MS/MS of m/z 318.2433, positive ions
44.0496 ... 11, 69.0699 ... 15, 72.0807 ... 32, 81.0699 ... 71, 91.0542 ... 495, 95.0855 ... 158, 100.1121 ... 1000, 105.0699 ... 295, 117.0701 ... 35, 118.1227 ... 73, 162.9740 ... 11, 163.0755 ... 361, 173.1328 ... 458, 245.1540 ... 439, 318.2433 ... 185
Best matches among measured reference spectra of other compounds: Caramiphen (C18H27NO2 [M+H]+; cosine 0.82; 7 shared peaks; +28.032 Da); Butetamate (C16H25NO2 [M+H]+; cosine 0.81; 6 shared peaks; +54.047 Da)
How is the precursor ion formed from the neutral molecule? [M+H]+
Neutral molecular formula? C20H31NO2
Class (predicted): Benzene and substituted derivatives
Key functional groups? ester, tertiary amine, benzene ring
Structural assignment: CCN(CC)CCOC(=O)C(c1ccccc1)C1CCCCC1
Name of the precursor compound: drofenine
MS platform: Orbitrap ID-X
Energy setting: NCE 30
